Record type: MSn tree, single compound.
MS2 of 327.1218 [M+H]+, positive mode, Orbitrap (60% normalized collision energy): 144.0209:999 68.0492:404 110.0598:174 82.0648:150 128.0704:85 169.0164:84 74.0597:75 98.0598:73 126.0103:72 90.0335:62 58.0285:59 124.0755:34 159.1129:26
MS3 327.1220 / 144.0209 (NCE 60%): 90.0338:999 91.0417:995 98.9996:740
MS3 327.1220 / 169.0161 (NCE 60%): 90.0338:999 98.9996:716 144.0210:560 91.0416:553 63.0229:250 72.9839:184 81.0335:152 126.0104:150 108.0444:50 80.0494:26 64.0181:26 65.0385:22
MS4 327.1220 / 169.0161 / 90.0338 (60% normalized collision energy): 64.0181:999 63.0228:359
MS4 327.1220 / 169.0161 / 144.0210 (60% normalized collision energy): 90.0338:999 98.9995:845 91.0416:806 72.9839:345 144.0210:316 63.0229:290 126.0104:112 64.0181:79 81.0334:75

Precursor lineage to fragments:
C14H20ClN4O3+, minus C7H14N2O2 gives C7H6ClN2O+, minus CH2ClNO gives C6H4N+
1. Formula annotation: C14H19ClN4O3
2. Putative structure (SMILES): N1(C(=O)NCc2ncccc2Cl)CC(O)C(CC(=O)NC)C1
